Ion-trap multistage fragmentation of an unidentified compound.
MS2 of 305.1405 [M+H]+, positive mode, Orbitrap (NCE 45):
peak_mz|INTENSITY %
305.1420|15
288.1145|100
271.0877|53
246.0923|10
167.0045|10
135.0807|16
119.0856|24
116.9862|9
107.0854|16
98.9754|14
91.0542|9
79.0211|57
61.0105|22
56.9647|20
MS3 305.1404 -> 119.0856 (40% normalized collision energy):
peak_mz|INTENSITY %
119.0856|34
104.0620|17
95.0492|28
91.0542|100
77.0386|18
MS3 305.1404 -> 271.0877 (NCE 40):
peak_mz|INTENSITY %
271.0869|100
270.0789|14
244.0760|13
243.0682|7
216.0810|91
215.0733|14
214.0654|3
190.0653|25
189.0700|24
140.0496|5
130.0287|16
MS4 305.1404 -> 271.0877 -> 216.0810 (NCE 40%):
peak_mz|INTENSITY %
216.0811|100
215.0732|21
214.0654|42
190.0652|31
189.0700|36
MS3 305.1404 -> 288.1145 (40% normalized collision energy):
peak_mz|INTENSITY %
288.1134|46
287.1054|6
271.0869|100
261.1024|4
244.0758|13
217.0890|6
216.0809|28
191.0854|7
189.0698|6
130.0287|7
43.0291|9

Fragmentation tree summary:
C18H17N4O+ -(H6N2)-> C18H11N2O+ -(C2HNO)-> C16H10N+
C18H17N4O+ -(H3N)-> C18H14N3O+
Which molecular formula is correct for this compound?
C18H16N4O
Class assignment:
Furans / Diphenylfurans
Top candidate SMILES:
c1cc(-c2ccc(-c3ccc(C(=N)N)cc3)o2)ccc1C(=N)N
Known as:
Furamidine
